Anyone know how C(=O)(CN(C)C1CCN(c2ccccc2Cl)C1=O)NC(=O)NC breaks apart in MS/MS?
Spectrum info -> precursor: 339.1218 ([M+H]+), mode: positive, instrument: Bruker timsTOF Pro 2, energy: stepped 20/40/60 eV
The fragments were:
Weak (up to 5%):
110.9998 [C6H4Cl+] / 131.0726 [C9H9N+] / 166.0426 [C9H9ClN+] / 194.0378 [C10H9ClNO+]
Medium (5 to 30%):
70.0654 [C4H8N+] / 72.0809 [C4H10N+] / 130.0654 [C9H8N+] / 138.0108 [C7H5ClN+] / 140.0262 [C7H7ClN+] / 209.0846 [C11H14ClN2+] / 308.0798 [C14H15ClN3O3+]
Strong (over 30%):
237.0792 [C12H14ClN2O+]
CCS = 175.2
